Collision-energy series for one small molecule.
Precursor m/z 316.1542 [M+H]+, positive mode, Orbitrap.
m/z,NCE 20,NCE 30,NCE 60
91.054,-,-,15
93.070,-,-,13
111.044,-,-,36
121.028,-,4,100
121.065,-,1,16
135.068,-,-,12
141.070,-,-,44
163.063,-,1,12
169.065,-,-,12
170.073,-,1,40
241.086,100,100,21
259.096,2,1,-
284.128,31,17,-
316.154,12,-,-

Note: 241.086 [C15H13O3+] is the top peak at low CE, replaced by 121.028 [C7H5O2+] once the energy is high.
- Identify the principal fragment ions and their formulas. 284.128 C17H18NO3+, 241.086 C15H13O3+, 163.063 C9H9NO2+, 135.068 C8H9NO+, 121.065 C8H9O+, 121.028 C7H5O2+, 93.070 C7H9+, 91.054 C7H7+
- Give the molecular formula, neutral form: C18H21NO4
- Deduced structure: COCCNC(=O)c1cccc(OCCOc2ccccc2)c1
